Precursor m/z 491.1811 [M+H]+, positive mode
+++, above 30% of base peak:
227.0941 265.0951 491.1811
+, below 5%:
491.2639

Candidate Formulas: C23H22F4N6O2 (-0.4 ppm), C14H24F5N10O2P (-0.7 ppm), C29H31O3PS (+1.4 ppm), C22H28FN6O2PS (+4.5 ppm), C31H26N2O2S (+4.7 ppm); 178 CHNOPSFCl formulas within 5 ppm
Formula: C23H22F4N6O2
Rdbe: 14
Class: Organoheterocyclic compounds > Pyridines and derivatives > Bipyridines and oligopyridines
Smiles: Cc1cc(C(C)Nc2nccc(N3C(=O)OCC3C(C)F)n2)ncc1-c1ccnc(C(F)(F)F)c1
Instrument: Orbitrap ID-X
Collision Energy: 20% (normalized)
